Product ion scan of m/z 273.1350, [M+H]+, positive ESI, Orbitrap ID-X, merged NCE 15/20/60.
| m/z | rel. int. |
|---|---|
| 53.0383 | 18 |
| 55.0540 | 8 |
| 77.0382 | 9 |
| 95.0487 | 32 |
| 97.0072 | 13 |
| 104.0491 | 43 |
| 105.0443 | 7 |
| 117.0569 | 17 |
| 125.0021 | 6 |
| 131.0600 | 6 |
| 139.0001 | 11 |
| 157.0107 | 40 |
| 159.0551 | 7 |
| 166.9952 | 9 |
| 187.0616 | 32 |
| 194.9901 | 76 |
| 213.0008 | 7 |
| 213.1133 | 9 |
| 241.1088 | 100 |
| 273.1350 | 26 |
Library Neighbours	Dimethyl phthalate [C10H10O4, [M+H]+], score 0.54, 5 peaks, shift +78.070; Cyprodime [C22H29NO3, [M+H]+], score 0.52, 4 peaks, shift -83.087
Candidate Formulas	C14H16N4O2 (+1.5 ppm), C8H22Cl2N6 (-2.1 ppm), C10H21FO7 (+2.2 ppm), C11H17FN4O3 (-2.7 ppm), C9H17ClN8 (+4.6 ppm); 10 CHNOPSFCl formulas within 5 ppm
Formula	C14H16N4O2
Precursor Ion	C14H17N4O2+
Rdbe	9
Groups	amide; methoxy; benzene ring
Smiles	COC(C(=O)Nc1cn(-c2ccccc2)nn1)C1CC1
